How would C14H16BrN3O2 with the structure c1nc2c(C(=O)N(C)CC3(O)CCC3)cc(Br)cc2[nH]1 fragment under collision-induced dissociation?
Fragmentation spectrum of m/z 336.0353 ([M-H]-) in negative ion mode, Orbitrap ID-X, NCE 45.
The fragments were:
41.9981 305 CNO-
44.9977 62
78.9184 477 Br-
107.0611 999
193.9484 108 C7H3BrN2-
194.9562 134 C7H4BrN2-
236.9670 60 C9H6BrN2O-
238.9463 62
251.9781 87 C9H7BrN3O-
265.9936 486 C10H9BrN3O-
308.0049 79 C12H11BrN3O2-
